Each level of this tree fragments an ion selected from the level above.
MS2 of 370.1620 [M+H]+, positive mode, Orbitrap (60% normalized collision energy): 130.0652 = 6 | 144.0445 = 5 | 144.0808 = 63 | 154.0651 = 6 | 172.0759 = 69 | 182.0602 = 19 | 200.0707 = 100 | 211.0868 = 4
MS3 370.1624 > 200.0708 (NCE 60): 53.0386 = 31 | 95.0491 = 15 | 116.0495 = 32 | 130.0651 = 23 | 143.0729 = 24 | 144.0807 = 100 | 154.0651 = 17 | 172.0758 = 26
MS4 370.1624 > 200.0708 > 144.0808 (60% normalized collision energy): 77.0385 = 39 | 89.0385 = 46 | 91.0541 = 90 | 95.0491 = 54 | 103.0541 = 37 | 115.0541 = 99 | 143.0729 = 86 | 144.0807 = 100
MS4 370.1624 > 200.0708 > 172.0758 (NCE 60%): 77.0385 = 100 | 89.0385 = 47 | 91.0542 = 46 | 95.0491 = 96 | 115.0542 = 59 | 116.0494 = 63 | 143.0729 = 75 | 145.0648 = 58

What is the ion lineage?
C17H20N7O3+ -(C5H10N6O)-> C12H10NO2+ -(C2O2)-> C10H10N+
C17H20N7O3+ -(C5H10N6O)-> C12H10NO2+ -(CO)-> C11H10NO+
Molecular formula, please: C17H19N7O3. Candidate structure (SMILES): CC12CCC(=O)N1c1ccccc1C(=O)N2CC(=O)NCCn1ncnn1.
